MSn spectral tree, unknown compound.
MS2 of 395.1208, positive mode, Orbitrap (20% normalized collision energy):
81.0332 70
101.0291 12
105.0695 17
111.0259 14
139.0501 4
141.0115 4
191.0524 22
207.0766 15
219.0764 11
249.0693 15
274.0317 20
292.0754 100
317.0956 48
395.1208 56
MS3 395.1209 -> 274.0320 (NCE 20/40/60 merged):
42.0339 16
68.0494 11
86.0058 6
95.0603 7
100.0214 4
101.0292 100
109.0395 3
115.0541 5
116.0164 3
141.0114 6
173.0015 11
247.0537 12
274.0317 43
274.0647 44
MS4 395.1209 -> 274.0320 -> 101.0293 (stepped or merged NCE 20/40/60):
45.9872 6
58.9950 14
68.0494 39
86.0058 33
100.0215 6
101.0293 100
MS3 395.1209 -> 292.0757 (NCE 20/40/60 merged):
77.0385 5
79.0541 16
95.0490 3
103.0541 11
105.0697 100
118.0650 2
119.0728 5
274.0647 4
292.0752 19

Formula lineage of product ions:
C17H23N4O3S2+ -(C4H9NS)-> C13H14N3O3S+
Ion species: [M+H]+
Which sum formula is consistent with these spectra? C17H22N4O3S2
Can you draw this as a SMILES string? Cn1cc(C(=O)NCCc2ccccc2)c(S(=O)(=O)N2CCSCC2)n1
Compound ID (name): 1-METHYL-N-(2-PHENYLETHYL)-3-(THIOMORPHOLINE-4-SULFONYL)-1H-PYRAZOLE-4-CARBOXAMIDE
